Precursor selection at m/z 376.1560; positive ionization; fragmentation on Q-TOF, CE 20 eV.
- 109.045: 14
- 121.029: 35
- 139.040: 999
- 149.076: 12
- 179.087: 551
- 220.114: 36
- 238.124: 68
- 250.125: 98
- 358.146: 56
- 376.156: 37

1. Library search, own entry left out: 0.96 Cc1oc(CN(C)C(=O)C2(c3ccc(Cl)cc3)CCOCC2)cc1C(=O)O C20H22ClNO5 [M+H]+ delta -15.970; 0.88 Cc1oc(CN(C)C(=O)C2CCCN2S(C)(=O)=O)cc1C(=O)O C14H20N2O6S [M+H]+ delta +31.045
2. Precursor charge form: [M+H]+
3. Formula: C20H22FNO5
4. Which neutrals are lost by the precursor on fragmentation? H2O (water) to 358.146
5. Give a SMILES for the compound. Cc1oc(CN(C)C(=O)C2(c3ccc(F)cc3)CCOCC2)cc1C(=O)O
6. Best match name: 5-({1-[4-(4-fluorophenyl)oxan-4-yl]-N-methylformamido}methyl)-2-methylfuran-3-carboxylic acid
